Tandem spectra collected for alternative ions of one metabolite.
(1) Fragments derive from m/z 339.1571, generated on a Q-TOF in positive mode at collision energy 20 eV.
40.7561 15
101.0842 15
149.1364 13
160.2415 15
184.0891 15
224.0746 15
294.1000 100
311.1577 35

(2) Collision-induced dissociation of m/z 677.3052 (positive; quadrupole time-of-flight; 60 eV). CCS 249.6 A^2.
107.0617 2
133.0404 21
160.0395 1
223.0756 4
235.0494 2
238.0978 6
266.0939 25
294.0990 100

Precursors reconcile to 338.1498 from 339.1571 as [M+H]+, 338.1490 from 677.3052 as [2M+H]+.
Identify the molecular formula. C17H18N6O2. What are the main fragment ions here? from the [M+H]+ precursor, 294.1000 C15H12N5O2+. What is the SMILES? CCNC(=O)c1ccc(C)c(NC(=O)c2cnc3c(c2)nnn3C)c1.
